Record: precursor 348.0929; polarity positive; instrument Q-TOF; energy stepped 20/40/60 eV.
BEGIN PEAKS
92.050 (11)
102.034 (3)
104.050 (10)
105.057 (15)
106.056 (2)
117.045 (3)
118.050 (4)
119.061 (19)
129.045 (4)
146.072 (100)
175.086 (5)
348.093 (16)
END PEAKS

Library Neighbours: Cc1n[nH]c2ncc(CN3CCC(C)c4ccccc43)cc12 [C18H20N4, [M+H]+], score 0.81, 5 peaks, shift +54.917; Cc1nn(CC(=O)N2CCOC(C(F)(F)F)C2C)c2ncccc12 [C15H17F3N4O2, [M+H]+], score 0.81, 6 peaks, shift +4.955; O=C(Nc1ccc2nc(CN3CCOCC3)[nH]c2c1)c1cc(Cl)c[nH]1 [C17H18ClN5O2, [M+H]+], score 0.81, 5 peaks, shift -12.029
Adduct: [M+H]+
Neutral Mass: 347.0852
Formula: C15H14FN5O2S
Fragments: 104.050 C7H6N+
Smiles: Cc1ccc(-n2cnnn2)cc1NS(=O)(=O)c1cccc(F)c1C
